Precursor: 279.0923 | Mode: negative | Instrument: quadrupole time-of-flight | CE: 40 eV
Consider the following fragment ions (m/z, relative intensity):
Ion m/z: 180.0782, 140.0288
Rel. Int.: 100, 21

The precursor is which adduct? [M-H]-. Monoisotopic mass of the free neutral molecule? 280.0994. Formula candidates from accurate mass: C12H16N4O2S (+0.6 ppm), C7H16F4N4OS (+5.3 ppm), C9H15ClF2N6 (-6.8 ppm); 29 CHNOPSFCl formulas within 10 ppm. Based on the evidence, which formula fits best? C12H16N4O2S. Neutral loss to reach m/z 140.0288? C7H9NO2. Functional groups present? alcohol; urea; piperidine. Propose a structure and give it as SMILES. O=C(Nc1nc(C2CC2)ns1)N1CCC2(O)CC2C1.
